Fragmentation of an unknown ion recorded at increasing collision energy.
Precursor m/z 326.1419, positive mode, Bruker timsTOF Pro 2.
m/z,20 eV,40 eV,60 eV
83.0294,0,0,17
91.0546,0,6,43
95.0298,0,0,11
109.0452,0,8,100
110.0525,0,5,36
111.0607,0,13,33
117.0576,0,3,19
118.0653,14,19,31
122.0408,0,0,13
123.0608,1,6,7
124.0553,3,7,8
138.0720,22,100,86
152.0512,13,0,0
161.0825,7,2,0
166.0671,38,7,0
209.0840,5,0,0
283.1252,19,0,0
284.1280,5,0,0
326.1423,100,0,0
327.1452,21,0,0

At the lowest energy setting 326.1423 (C17H17FN5O+) is the base peak; at the highest, 109.0452 (C7H6F+) is.
Adduct: [M+H]+
Fragments: 166.0671 C9H9FNO+, 152.0512 C8H7FNO+, 138.0720 C8H9FN+, 122.0408 C7H5FN+, 118.0653 C8H8N+, 111.0607 C7H8F+, 110.0525 C7H7F+, 109.0452 C7H6F+
Formula: C17H16FN5O
Smiles: Cc1ccc(NC(=O)Cn2nnc(-c3ccccc3C)n2)cc1F
